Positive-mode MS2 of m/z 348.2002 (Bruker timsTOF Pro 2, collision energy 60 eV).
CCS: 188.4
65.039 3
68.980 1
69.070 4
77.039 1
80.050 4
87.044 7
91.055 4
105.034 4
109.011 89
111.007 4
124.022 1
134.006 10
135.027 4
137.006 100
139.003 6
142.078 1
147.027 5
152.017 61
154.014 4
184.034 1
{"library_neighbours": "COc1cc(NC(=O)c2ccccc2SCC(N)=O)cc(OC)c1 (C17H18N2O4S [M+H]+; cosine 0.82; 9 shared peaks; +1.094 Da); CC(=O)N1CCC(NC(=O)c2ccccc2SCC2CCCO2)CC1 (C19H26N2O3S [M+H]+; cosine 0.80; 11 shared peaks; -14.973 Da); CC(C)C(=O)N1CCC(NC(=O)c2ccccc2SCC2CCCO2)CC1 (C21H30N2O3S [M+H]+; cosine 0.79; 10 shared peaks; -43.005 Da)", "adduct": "[M+H]+", "formula": "C20H29NO2S", "fragments": "152.017 C7H6NOS+; 147.027 C9H7S+; 137.006 C7H5OS+; 135.027 C8H7S+; 134.006 C7H4NS+; 109.011 C6H5S+; 105.034 C7H5O+; 69.070 C5H9+", "diagnostic_ions": "105.034 = benzoyl", "groups": "amide, thioether, benzene ring, long alkyl chain", "name": "N-cyclooctyl-2-{[(oxolan-2-yl)methyl]sulfanyl}benzamide", "smiles": "O=C(NC1CCCCCCC1)c1ccccc1SCC1CCCO1"}
